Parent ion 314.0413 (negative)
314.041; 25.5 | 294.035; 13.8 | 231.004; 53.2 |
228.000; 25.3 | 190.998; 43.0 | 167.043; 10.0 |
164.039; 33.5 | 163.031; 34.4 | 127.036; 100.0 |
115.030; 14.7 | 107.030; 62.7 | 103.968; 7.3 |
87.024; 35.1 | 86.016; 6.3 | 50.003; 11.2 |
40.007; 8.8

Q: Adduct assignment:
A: [M-H]-
Q: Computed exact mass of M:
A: 315.0489
Q: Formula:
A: C12H11F2N3O3S
Q: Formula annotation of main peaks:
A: 127.036 C7H5F2-; 107.030 C7H4F-; 87.024 C7H3-
Q: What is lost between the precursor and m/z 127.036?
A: C5H5N3O3S
Q: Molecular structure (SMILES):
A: c1(F)cc(C)c(F)cc1S(=O)(=O)Nc1nnc(C2CC2)o1
Q: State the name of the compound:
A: N-(5-cyclopropyl-1,3,4-oxadiazol-2-yl)-2,5-difluoro-4-methylbenzene-1-sulfonamide
Q: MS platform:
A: Orbitrap ID-X, MSn scans merged into one pseudo-MS2
Q: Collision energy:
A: merged NCE 20/30/40/60
